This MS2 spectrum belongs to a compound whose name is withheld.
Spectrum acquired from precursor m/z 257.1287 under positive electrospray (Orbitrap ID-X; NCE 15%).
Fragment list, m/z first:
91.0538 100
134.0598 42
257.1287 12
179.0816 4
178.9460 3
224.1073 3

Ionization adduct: [M+H]+
What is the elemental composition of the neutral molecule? C15H16N2O2
Tentative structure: C(=O)(NO)c1ccc(C)c(NCc2ccccc2)c1
Identity: TH34
